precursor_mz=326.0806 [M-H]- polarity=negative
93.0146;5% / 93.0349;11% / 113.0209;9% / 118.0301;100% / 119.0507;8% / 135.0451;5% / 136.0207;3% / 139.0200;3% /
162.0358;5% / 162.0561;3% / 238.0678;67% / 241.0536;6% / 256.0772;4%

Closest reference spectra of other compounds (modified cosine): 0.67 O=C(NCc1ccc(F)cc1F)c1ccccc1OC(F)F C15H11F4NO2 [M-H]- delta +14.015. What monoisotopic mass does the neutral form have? 327.0882. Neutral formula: C16H13F4NO2. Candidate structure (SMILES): CC(NC(=O)c1ccccc1OC(F)F)c1ccc(F)cc1F. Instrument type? Bruker timsTOF Pro 2. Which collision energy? 40 eV. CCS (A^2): 168.6.
